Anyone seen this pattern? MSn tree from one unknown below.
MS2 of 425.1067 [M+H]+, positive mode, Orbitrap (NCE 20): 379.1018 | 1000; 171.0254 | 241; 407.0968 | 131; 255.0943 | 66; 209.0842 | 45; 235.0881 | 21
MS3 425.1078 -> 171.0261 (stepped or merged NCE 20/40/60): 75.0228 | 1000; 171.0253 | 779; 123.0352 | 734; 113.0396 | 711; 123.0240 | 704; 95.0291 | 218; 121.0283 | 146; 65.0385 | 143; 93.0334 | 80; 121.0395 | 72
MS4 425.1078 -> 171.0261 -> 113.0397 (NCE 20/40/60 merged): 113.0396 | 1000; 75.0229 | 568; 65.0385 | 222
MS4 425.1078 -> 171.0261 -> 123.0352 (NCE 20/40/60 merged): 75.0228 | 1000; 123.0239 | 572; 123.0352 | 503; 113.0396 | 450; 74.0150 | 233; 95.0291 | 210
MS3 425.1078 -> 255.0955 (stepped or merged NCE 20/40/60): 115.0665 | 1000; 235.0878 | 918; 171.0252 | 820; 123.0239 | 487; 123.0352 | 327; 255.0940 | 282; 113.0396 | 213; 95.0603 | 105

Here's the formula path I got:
C20H20ClF2N2O4+ -(C12H15ClN2O2)-> C8H5F2O2+
Formula: C20H19ClF2N2O4. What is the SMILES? O=C(c1ccccc1OC(F)F)N1CCN(C(=O)C(O)c2ccccc2Cl)CC1.
